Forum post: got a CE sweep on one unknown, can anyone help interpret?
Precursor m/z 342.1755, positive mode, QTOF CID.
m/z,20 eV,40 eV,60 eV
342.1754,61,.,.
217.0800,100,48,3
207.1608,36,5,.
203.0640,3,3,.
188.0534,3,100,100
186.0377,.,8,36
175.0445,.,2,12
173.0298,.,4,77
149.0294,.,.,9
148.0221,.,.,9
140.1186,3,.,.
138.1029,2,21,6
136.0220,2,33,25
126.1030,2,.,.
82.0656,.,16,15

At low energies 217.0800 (C12H13N2S+) dominates the spectrum; 188.0534 (C11H10NS+) does so at high energies.
Adduct	[M+H]+
Fragments	217.0800 C12H13N2S+; 207.1608 C11H19N4+; 188.0534 C11H10NS+; 186.0377 C11H8NS+; 175.0445 C10H9NS+; 173.0298 C10H7NS+; 138.1029 C7H12N3+; 136.0220 C7H6NS+
Formula	C18H23N5S
Name	2-{1-[(5-methyl-4-propyl-4H-1,2,4-triazol-3-yl)methyl]pyrrolidin-2-yl}-1,3-benzothiazole
Smiles	CCCn1c(C)nnc1CN1CCCC1c1nc2ccccc2s1
